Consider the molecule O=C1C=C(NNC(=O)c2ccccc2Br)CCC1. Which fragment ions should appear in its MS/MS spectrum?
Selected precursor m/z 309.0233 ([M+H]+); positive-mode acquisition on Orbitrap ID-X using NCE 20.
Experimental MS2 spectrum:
large, above 30% of base peak: 309.0231 [C13H14BrN2O2+] 182.9439 [C7H4BrO+]
medium, 5-30%: 110.0599 [C6H8NO+] 68.0130 [C3H2NO+]
small, below 5%: 170.9553
